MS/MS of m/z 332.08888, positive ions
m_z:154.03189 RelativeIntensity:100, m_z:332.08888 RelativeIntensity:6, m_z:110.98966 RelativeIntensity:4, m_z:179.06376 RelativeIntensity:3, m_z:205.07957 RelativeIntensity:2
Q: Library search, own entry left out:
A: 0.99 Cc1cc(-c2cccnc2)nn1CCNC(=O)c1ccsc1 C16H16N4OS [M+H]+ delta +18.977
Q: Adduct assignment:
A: [M+H]+
Q: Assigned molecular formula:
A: C16H17N3OS2
Q: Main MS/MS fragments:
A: 179.06376 C9H11N2S+; 154.03189 C7H8NOS+; 110.98966 C5H3OS+
Q: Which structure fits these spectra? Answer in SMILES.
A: Cc1nn(CCNC(=O)c2cccs2)c(C)c1-c1ccsc1
Q: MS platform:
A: Orbitrap ID-X
Q: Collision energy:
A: NCE 30%
